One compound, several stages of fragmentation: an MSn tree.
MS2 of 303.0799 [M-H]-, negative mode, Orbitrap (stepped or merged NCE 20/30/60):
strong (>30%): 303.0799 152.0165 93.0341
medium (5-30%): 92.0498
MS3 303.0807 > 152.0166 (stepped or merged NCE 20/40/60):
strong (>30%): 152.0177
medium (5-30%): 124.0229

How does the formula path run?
C15H15N2O3S- -(C8H9NO2)-> C7H6NOS-
Question: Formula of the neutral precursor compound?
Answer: C15H16N2O3S
Question: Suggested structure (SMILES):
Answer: Cc1sc(NC(=O)COc2ccccc2)c(C(N)=O)c1C
Question: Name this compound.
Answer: 4,5-dimethyl-2-(2-phenoxyacetamido)thiophene-3-carboxamide
